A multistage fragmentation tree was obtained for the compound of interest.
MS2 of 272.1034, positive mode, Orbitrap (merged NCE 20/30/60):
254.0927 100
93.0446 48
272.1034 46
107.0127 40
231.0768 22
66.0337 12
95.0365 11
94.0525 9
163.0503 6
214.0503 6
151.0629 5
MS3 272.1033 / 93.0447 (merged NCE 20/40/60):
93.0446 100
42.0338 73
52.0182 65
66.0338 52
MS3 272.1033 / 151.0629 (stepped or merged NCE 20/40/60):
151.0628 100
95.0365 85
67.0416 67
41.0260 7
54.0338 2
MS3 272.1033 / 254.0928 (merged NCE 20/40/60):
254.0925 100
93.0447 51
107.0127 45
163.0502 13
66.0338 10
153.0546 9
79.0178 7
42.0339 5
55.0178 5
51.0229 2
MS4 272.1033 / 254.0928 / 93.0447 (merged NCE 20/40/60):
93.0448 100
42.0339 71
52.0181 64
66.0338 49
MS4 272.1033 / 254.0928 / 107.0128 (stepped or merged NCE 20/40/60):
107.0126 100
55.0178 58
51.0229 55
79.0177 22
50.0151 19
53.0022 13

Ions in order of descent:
C14H14N3O3+, minus C9H9NO3 gives C5H5N2+
C14H14N3O3+, minus C6H5N2O gives C8H9NO2+
C14H14N3O3+, minus H2O gives C14H12N3O2+, minus C9H7NO2 gives C5H5N2+
C14H14N3O3+, minus H2O gives C14H12N3O2+, minus C8H9N3 gives C6H3O2+
ADDUCT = [M+H]+
FORMULA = C14H13N3O3
SMILES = Cc1nccc(C(=O)Nc2ccc3c(c2)OCCO3)n1
